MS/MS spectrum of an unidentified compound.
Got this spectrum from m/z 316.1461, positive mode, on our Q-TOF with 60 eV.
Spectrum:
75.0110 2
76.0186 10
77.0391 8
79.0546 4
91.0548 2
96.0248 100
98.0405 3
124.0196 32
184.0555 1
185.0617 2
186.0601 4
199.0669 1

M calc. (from [M+H]+): 316.1461 - 1.0073 = 315.1388 Da
How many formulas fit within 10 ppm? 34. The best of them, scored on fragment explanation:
C17H18FN3O2 +1.6 ppm, 100%
C16H23ClFNO2 -4.2 ppm, 99%
C10H15F2N9O +6.5 ppm, 100%
Fragments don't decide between C17H18FN3O2 and C10H15F2N9O here. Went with C17H18FN3O2 (+1.6 ppm, RDBE 10).
Can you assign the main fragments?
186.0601 C11H7FN2+, loss of C6H12NO2
124.0196 C6H3FNO+, loss of C11H16N2O
96.0248 C5H3FN+, loss of C12H16N2O2
77.0391 C6H5+, loss of C11H14FN3O2; phenyl
76.0186 C5H2N+, loss of C12H17FN2O2
Bond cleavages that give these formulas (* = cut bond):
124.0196 *C(=O)c1cncc(F)c1
96.0248 *c1cncc(F)c1
76.0186 *c1cncc(*)c1
Formula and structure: C17H18FN3O2; Cc1ccc(NC(=O)c2cncc(F)c2)cc1C(=O)NC(C)C
